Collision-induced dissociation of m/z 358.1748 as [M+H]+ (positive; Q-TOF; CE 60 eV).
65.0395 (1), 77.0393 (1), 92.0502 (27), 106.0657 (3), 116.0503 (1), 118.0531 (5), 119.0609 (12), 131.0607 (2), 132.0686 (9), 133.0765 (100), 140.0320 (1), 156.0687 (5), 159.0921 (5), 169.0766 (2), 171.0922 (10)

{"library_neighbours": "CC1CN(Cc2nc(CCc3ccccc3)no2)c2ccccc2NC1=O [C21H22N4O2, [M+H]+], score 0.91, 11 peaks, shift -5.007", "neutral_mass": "357.1664", "formula": "C17H22F3N3O2", "fragments": "171.0922 C11H11N2+, 159.0921 C10H11N2+, 156.0687 C10H8N2+, 133.0765 C8H9N2+, 132.0686 C8H8N2+, 119.0609 C7H7N2+", "rdbe": "7", "smiles": "CC1CN(CC(=O)N(CC(F)(F)F)C(C)C)c2ccccc2NC1=O"}
